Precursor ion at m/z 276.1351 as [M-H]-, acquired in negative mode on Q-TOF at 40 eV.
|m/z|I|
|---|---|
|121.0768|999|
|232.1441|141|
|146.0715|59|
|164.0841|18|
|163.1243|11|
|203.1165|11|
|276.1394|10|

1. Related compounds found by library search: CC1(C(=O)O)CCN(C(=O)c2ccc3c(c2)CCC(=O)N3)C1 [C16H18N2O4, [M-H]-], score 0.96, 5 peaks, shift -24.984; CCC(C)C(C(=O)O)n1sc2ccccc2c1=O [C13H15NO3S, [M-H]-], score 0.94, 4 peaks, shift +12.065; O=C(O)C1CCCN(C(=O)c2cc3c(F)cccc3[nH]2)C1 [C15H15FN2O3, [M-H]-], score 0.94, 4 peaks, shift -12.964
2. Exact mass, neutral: 277.1426
3. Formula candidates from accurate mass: C14H19N3O3 (-1.0 ppm), C9H20ClN7O (+2.1 ppm), C9H19F4N3O2 (+3.7 ppm), C11H20FN3O4 (-5.1 ppm); 12 CHNOPSFCl formulas within 10 ppm
4. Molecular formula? C14H19N3O3
5. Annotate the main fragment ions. 232.1441 C13H18N3O-, 146.0715 C8H8N3-, 121.0768 C7H9N2-
6. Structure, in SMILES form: Cc1nc(C(=O)N2CC(C)C(C(=O)O)C2)c(C)nc1C
